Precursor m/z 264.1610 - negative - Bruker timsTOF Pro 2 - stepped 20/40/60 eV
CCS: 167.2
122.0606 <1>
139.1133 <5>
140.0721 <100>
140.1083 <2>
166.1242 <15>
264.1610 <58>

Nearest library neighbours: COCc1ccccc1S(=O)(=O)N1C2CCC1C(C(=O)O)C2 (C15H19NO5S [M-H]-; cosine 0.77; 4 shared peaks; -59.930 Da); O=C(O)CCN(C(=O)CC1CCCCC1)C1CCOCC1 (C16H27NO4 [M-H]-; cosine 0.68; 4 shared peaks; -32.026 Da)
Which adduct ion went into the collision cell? [M-H]-
Which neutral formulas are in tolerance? C8H23N7OS (-0.8 ppm), C15H23NO3 (+1.8 ppm), C13H25F2NS (+2.6 ppm), C9H24N5O2P (+5.7 ppm), C8H20FN7O2 (+7.6 ppm); 8 CHNOPSFCl formulas within 10 ppm
What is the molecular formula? C15H23NO3
For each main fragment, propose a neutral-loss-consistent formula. 166.1242 C10H16NO-; 140.0721 C7H10NO2-
How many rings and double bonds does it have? 5
Any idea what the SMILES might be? O=C(O)C1CC2CCC1N2C(=O)C1CCCCCC1
What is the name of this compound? 7-cycloheptanecarbonyl-7-azabicyclo[2.2.1]heptane-2-carboxylic acid
